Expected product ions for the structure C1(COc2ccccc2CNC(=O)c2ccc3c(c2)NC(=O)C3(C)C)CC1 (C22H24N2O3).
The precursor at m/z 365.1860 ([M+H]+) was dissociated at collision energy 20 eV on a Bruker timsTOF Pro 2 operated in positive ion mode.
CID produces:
365.187 <34> C22H25N2O3+
311.140 <100> C18H19N2O3+
259.145 <24>
205.098 <51> C11H13N2O2+
188.071 <67> C11H10NO2+
161.097 <90> C11H13O+
119.050 <24> C8H7O+
107.050 <28> C7H7O+
